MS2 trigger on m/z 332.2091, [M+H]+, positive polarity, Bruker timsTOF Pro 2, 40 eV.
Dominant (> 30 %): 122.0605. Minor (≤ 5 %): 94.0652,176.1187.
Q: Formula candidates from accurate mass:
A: C12H28F3N5S (+0.2 ppm), C14H26FN5O3 (-0.4 ppm), C17H25N5O2 (+3.0 ppm), C12H23F2N9 (-7.9 ppm); 16 CHNOPSFCl formulas within 10 ppm
Q: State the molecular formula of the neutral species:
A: C17H25N5O2
Q: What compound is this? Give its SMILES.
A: CCc1nnc(C2CC(O)C(CNC(=O)c3ccn(C)c3C)C2)[nH]1
